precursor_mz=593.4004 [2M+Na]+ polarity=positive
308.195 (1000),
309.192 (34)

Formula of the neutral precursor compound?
C14H27N3O3
Annotated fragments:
308.195 C14H27N3NaO3+
Instrument:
Bruker timsTOF Pro 2
Which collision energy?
20/40/60 eV combined
Collision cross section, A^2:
223.5
